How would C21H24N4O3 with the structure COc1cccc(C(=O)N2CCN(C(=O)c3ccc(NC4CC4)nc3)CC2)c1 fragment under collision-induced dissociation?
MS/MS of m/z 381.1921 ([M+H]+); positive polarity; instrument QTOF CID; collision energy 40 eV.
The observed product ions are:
+, ≤ 5 %: 118.053 [C7H6N2+] / 106.066 [C7H8N+] / 77.039 [C6H5+] | ++, 5–30 %: 133.076 [C8H9N2+] / 107.050 [C7H7O+] / 134.061 [C8H8NO+] | +++, > 30 %: 161.071 [C9H9N2O+] / 135.044 [C8H7O2+]
CCS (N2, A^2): 199.3
